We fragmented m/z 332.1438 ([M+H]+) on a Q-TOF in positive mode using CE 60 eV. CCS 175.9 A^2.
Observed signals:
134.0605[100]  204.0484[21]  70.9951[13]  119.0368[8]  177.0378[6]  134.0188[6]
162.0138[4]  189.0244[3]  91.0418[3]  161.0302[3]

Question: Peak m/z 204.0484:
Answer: C11H10NOS+
Question: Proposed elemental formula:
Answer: C17H21N3O2S
Question: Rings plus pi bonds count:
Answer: 9
Question: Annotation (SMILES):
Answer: COc1ccc(-c2nc(CN3CCCNC(=O)C3C)cs2)cc1
